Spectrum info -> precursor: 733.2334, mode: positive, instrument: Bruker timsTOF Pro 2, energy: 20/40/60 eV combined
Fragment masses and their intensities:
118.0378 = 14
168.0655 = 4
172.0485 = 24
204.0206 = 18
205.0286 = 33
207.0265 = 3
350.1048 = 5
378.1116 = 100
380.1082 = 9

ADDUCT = [2M+Na]+
FORMULA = C16H17N7OS
FRAGMENTS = 378.1116 C16H17N7NaOS+, 204.0206 C7H7N3NaOS+, 172.0485 C7H7N3NaO+
SMILES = Cc1ccc(-n2nnnc2SC(C)C(=O)Nc2ncccn2)c(C)c1
NAME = 2-{[1-(2,4-dimethylphenyl)-1H-1,2,3,4-tetrazol-5-yl]sulfanyl}-N-(pyrimidin-2-yl)propanamide
